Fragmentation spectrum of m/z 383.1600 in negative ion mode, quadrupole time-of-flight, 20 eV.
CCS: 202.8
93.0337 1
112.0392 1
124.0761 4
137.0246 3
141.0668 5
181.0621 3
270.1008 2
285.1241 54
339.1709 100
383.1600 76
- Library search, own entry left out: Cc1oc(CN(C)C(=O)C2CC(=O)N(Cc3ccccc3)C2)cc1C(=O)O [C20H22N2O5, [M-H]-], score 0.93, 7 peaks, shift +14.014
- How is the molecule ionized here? [M-H]-
- Formula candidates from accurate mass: C16H25ClN6O3 (-1.0 ppm), C21H24N2O5 (-3.2 ppm), C15H22F2N8S (+4.3 ppm), C11H25FN8O4S (-8.0 ppm), C10H25FN10OS2 (+9.0 ppm); 92 CHNOPSFCl formulas within 10 ppm
- Elemental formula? C21H24N2O5
- Precursor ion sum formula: C21H23N2O5-
- Formula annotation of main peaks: 339.1709 C20H23N2O3-, 141.0668 C6H9N2O2-, 137.0246 C7H5O3-, 124.0761 C7H10NO-
- Which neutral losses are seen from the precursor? CO2 (carbon dioxide) to 339.1709
- SMILES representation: c1(C(=O)O)cc(CN(C)C(=O)C2CC(=O)N(CCc3ccccc3)C2)oc1C
